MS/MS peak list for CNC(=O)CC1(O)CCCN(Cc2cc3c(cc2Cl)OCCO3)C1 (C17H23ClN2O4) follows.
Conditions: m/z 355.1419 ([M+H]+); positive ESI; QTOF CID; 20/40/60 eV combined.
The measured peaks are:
ions = [(91.055, 7.7, "C7H7+"), (155.027, 6.4, "C8H8ClO+"), (157.006, 16.3, "C7H6ClO2+"), (183.022, 100.0, "C9H8ClO2+"), (355.143, 37.0, "C17H24ClN2O4+")]
